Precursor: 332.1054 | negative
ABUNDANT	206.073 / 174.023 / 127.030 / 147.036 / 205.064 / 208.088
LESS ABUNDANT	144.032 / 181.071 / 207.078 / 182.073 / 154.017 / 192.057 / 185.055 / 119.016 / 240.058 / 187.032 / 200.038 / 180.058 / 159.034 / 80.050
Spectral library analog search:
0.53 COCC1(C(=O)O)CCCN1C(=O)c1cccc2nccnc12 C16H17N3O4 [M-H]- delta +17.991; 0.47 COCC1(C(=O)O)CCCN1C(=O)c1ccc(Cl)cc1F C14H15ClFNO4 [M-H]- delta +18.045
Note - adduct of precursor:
[M-H]-
MolecularFormula:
C16H16FN3O4
Determine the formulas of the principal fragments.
240.058 C13H7FN3O-, 192.057 C12H6N3-, 187.032 C10H4FN2O-, 182.073 C11H8N3-, 147.036 C8H4FN2-, 144.032 C5H6NO4-, 127.030 C8H3N2-, 80.050 C5H6N-
Candidate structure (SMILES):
COCC1(C(=O)O)CCCN1C(=O)c1cc(F)cc2nccnc12
Any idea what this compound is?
1-(7-fluoroquinoxaline-5-carbonyl)-2-(methoxymethyl)pyrrolidine-2-carboxylic acid
Which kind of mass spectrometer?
Bruker timsTOF Pro 2
Collision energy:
60 eV
CCS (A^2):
171.5
